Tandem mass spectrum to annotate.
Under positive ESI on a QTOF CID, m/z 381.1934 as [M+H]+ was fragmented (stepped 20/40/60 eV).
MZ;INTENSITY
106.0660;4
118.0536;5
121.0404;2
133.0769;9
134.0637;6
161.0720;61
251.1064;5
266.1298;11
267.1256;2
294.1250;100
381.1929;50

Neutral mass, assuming [M+H]+: 381.1934 - 1.0073 = 380.1861 Da.
Entry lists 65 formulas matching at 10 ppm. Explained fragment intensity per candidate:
C14H24N10OS +1.6 ppm, 91%
C21H24N4O3 +3.4 ppm, 97%
C11H22F2N10O3 +4.4 ppm, 65%
C17H28F3N2O2P +5.5 ppm, 65%
C16H25ClN8O +5.6 ppm, 89%
In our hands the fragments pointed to C21H24N4O3: +3.4 ppm, RDBE 12.
Candidate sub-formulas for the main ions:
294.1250 C17H16N3O2+, loss of morpholine (C4H9NO)
266.1298 C16H16N3O+, loss of C5H9NO2
161.0720 C9H9N2O+, loss of C12H16N2O2
133.0769 C8H9N2+, loss of C13H16N2O3
118.0536 C7H6N2+, loss of C14H19N2O3
106.0660 C7H8N+, loss of C14H17N3O3
Substructures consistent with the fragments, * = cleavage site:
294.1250 *C(=O)c1cc(NC(=O)c2ccc(NC3CC3)nc2)ccc1C
266.1298 *c1cc(NC(=O)c2ccc(NC3CC3)nc2)ccc1C
161.0720 *C(=O)c1ccc(NC2CC2)nc1
133.0769 *c1ccc(NC2CC2)nc1
Structure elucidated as Cc1ccc(NC(=O)c2ccc(NC3CC3)nc2)cc1C(=O)N1CCOCC1; its formula is C21H24N4O3.
